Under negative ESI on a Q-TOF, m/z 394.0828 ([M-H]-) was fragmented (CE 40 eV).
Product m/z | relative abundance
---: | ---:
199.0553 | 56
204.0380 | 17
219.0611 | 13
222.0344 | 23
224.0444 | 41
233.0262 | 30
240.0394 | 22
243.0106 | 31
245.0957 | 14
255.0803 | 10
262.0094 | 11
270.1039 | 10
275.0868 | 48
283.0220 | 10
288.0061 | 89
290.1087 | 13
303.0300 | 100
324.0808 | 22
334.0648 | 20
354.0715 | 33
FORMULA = C18H16F3N3O2S
FRAGMENTS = 354.0715 C18H13FN3O2S-, 324.0808 C17H14N3O2S-, 288.0061 C10H5F3N3O2S-, 224.0444 C10H5F3N3-, 222.0344 C9H8N3O2S-
SMILES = CS(=O)(=O)c1ccc2ncnc(NC(Cc3ccccc3)C(F)(F)F)c2c1
